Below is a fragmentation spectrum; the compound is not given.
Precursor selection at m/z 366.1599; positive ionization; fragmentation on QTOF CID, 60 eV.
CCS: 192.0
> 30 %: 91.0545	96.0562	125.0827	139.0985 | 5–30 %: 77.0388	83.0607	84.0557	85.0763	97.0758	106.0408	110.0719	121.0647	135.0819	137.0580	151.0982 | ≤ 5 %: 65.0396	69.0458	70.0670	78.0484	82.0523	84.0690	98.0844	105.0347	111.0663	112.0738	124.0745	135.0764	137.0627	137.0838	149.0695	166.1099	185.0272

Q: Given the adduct [M+H]+, what is the neutral mass? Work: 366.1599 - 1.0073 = 365.1526 Da.
Mass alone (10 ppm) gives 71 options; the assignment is C16H23N5O3S, error +1.3 ppm, RDBE 8.
Interpretation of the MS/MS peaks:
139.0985 C6H11N4+, loss of C10H13NO3S
125.0827 C5H9N4+, loss of C11H15NO3S
97.0758 C5H9N2+, loss of C11H15N3O3S
96.0562 C4H6N3+, loss of C12H18N2O3S
91.0545 C7H7+, loss of C9H17N5O3S
Bond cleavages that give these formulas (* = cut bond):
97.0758 *CN1CCN(*)CC1
96.0562 *Cc1n[nH]c(C)n1
91.0545 *c1ccc(*)c(C)c1
Structure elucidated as COc1ccc(S(=O)(=O)N2CCN(Cc3n[nH]c(C)n3)CC2)cc1C; its formula is C16H23N5O3S.
